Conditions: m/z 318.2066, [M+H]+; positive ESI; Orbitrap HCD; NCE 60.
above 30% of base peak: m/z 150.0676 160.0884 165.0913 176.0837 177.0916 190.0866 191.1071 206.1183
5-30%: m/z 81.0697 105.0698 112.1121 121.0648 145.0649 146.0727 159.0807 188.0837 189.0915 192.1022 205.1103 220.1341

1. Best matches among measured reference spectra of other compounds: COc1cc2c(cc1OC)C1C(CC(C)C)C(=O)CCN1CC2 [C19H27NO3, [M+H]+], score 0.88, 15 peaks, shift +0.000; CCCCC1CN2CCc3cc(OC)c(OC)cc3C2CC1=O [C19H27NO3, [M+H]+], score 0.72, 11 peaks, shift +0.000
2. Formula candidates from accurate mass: C19H27NO3 (+0.7 ppm), C12H27N7OS (-1.4 ppm), C9H25F2N7O3 (+2.0 ppm), C16H28FNO4 (-2.9 ppm), C14H27F4NO2 (+4.8 ppm); 8 CHNOPSFCl formulas within 5 ppm
3. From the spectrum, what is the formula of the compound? C19H27NO3
4. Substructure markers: 121.0648 = methoxybenzyl
5. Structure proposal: C1Cc2cc(OC)c(OC)cc2C2CC(=O)C(CC(C)C)CN12
